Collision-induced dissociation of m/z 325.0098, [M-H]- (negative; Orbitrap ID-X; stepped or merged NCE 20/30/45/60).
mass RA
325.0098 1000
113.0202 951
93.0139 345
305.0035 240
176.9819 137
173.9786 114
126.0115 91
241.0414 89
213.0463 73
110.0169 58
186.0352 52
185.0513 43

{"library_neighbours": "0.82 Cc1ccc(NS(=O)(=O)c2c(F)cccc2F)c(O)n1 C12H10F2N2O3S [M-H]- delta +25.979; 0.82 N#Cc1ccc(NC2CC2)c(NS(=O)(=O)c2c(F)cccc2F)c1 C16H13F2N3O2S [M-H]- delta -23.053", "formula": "C13H8F2N2O4S", "precursor_ion": "C13H7F2N2O4S-", "fragments": "305.0035 C13H6FN2O4S-; 113.0202 C6H3F2-; 93.0139 C6H2F-", "groups": "sulfonamide; benzene ring; furan; aryl fluoride", "smiles": "Fc1ccc(S(=O)(=O)Nc2cc(-c3ccoc3)no2)c(F)c1", "name": "2,4-DIFLUORO-N-[3-(FURAN-3-YL)-1,2-OXAZOL-5-YL]BENZENE-1-SULFONAMIDE"}
